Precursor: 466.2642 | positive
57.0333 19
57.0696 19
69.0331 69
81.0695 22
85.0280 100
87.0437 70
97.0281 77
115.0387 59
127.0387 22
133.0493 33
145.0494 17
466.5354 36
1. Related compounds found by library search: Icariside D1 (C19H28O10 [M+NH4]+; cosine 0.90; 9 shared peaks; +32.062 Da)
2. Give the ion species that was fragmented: [M+NH4]+
3. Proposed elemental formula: C21H36O10
4. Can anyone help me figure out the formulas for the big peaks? 115.0387 C5H7O3+, 97.0281 C5H5O2+, 87.0437 C4H7O2+, 85.0280 C4H5O2+, 69.0331 C4H5O+
5. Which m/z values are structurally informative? 57.0696 = butyl cation
6. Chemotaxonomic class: Prenol lipids / Terpene glycosides
7. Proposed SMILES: CC1(C)C2CCC(COC3OC(COC4OCC(O)(CO)C4O)C(O)C(O)C3O)C1C2
8. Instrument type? Orbitrap ID-X
9. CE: NCE 45%
